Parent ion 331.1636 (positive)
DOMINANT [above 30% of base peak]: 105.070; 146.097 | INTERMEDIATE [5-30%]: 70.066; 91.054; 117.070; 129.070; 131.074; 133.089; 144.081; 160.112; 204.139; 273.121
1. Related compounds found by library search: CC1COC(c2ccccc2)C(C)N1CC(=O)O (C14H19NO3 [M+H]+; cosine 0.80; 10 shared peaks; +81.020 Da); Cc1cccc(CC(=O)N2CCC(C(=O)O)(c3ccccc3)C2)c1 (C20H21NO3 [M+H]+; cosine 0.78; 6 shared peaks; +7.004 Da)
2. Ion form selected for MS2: [M+H]+
3. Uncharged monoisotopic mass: 330.1555
4. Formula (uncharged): C16H21F3N2O2
5. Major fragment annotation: 146.097 C10H12N+; 133.089 C9H11N+; 129.070 C10H9+; 105.070 C8H9+; 70.066 C4H8N+
6. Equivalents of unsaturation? 6
7. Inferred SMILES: CC1COC(c2ccccc2)C(C)N1CC(=O)NCC(F)(F)F
8. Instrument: Bruker timsTOF Pro 2
9. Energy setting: 40 eV
10. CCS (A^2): 175.5
